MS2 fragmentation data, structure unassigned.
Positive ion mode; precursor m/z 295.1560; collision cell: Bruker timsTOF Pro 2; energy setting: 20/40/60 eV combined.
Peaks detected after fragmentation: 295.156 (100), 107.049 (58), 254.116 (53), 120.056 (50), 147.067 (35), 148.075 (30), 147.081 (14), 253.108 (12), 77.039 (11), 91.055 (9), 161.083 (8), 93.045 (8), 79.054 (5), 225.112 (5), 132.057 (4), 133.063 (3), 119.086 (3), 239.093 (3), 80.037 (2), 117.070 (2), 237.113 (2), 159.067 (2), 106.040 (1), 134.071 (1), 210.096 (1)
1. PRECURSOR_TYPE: [M+H]+
2. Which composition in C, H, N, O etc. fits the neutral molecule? C17H18N4O
3. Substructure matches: aniline nitrogen, benzene ring, pyridine, pyrazole
4. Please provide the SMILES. C=CCOc1cccc(CNc2cnc3[nH]nc(C)c3c2)c1
